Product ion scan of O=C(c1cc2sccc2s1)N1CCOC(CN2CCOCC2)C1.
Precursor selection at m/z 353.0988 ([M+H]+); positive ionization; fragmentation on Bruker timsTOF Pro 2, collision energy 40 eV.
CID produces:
100.0758 7 C5H10NO+
126.0915 6 C7H12NO+
138.9678 3 C6H3S2+
166.9627 100 C7H3OS2+
213.1248 3 C10H17N2O3+
266.0312 3 C12H12NO2S2+
353.0992 3 C16H21N2O3S2+
Ion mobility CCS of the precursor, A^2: 177.8
